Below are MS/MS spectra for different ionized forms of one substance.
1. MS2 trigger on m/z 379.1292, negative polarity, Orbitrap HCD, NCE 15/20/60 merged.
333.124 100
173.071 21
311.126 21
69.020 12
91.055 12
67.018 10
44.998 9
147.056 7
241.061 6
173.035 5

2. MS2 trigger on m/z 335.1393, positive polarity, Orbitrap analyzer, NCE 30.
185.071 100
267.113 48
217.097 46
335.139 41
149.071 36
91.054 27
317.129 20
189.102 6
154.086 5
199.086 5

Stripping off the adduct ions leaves 334.1310 from 379.1292 as [M+HCOO]-, 334.1320 from 335.1393 as [M+H]+.
{"formula": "C20H18N2O3", "fragments": "from the [M+HCOO]- precursor, 333.124 C20H17N2O3-; 173.071 C10H9N2O-; 147.056 C8H7N2O-; 91.055 C7H7-; 67.018 C4H3O-", "smiles": "Cc1ccc(NC(=O)c2ccco2)cc1NC(=O)Cc1ccccc1"}
